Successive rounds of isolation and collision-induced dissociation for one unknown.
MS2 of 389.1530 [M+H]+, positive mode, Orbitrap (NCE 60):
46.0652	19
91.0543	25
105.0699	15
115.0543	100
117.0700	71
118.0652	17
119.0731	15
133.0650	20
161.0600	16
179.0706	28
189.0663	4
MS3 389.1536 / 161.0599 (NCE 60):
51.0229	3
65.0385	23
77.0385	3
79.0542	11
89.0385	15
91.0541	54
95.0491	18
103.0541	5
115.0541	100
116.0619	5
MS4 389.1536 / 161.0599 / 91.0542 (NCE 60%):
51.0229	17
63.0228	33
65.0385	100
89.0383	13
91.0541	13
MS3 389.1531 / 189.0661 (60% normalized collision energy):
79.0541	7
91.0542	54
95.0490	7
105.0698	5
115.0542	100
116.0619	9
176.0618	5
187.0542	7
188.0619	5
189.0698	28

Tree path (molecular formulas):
C20H25N2O4S+, minus C10H16N2O2S gives C10H9O2+, minus C3H2O2 gives C7H7+
formula: C20H24N2O4S
smiles: CN(C)C(CNS(=O)(=O)c1cc(C(=O)O)cc2c1CCC2)c1ccccc1
